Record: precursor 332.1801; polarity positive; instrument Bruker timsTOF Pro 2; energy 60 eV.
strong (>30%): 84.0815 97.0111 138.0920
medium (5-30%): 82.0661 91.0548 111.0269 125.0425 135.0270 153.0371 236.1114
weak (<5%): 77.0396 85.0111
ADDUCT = [M+H]+
FORMULA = C18H25N3OS
SMILES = Cc1cc(C)n(CC2CCCN2C(=O)CCCc2cccs2)n1
